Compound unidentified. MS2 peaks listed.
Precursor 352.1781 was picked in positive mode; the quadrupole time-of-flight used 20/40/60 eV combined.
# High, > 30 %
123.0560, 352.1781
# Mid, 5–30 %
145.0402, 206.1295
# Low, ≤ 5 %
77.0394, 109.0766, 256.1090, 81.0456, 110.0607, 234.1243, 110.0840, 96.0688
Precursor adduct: [M+H]+. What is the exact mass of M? 351.1695. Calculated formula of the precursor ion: C19H22N5O2+. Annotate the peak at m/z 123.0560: C6H7N2O+. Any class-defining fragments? 77.0394 = phenyl. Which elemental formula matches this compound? C19H21N5O2. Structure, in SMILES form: Cc1cc(C(=O)N2CCC(c3nc(-c4ccccc4)no3)CC2)n(C)n1.
